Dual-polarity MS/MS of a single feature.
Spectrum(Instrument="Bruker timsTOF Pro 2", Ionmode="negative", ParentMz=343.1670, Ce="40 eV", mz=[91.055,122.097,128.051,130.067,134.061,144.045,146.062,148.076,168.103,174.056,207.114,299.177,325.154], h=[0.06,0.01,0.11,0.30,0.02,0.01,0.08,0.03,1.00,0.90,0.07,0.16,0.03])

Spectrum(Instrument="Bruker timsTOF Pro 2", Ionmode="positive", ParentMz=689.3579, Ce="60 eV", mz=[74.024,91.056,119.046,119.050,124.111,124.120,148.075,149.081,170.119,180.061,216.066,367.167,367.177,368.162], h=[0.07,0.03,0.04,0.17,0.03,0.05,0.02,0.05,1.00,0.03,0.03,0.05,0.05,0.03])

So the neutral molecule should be 344.1743 from 343.1670 as [M-H]-, 344.1753 from 689.3579 as [2M+H]+.
1. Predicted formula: C19H24N2O4
2. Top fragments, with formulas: from the [2M+H]+ precursor, 170.119 C9H16NO2+; 119.050 C8H7O+; 74.024 C2H4NO2+
3. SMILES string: Cc1ccccc1C(=O)NCC(=O)N1C(C(=O)O)CC2CCCCC21
4. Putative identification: 1-{2-[(2-methylphenyl)formamido]acetyl}-octahydro-1H-indole-2-carboxylic acid
